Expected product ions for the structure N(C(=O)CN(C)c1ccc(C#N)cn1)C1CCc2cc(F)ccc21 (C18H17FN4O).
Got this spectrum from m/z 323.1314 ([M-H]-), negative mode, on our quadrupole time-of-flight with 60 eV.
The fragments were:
103.030 1.00; 157.028 0.29; 132.057 0.22; 116.026 0.18; 133.046 0.11; 117.046 0.08; 105.046 0.06; 95.031 0.06; 130.041 0.05; 118.043 0.03; 76.018 0.03; 144.056 0.02
CCS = 178.0
